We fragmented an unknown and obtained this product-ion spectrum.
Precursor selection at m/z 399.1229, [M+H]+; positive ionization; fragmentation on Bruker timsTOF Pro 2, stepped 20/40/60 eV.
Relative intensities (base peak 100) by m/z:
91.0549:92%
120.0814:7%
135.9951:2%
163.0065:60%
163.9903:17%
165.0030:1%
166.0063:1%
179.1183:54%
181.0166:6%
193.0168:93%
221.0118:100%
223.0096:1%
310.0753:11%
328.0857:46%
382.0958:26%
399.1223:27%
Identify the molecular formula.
C20H19ClN4O3
Propose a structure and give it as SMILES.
NC(=O)CCN(Cc1ccccc1)C(=O)Cn1cnc2cc(Cl)ccc2c1=O
